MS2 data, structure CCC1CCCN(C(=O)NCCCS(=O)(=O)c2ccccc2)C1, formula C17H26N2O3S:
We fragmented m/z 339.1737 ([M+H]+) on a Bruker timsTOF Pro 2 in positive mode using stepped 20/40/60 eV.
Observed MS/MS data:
> 30 %	114.128 [C7H16N+] 140.108 [C8H14NO+] 339.175 [C17H27N2O3S+]
5–30 %	84.081 [C5H10N+] 97.102 [C7H13+] 112.113 [C7H14N+]
≤ 5 %	77.039 [C6H5+] 95.086 [C7H11+] 98.097 [C6H12N+] 141.001 [C6H5O2S+] 183.048 [C9H11O2S+] 226.054 [C10H12NO3S+]
